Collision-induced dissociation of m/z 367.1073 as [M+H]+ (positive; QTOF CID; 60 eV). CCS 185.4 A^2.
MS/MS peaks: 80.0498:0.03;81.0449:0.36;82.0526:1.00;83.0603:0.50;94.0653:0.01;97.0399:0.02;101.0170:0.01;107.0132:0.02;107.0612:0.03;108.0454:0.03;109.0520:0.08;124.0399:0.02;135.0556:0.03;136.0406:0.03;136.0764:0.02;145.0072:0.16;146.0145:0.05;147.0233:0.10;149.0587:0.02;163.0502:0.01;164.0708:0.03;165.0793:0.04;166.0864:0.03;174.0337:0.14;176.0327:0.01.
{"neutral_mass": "366.0998", "precursor_ion": "C15H19N4O5S+", "fragments": "166.0864 C9H12NO2+, 146.0145 C4H6N2O2S+, 145.0072 C4H5N2O2S+, 135.0556 C7H7N2O+, 83.0603 C4H7N2+, 82.0526 C4H6N2+, 81.0449 C4H5N2+, 80.0498 C5H6N+", "formula": "C15H18N4O5S", "rdbe": "9", "groups": "amide, sulfonamide, benzene ring, imidazole", "smiles": "O=S(=O)(NCC(=O)Nc1ccc2c(c1)OCCCO2)c1cn(C)cn1"}
